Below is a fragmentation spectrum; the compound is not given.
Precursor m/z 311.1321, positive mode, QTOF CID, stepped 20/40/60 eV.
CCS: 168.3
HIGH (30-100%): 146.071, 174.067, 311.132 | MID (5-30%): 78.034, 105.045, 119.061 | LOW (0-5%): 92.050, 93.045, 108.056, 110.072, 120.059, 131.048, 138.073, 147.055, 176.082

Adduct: [M+H]+
Formula: C14H16F2N4O2
Smiles: n12nc(C)cc1ncc(C(=O)N1CCOCC(F)(F)C1)c2C
Name: 4-{2,7-dimethylpyrazolo[1,5-a]pyrimidine-6-carbonyl}-6,6-difluoro-1,4-oxazepane
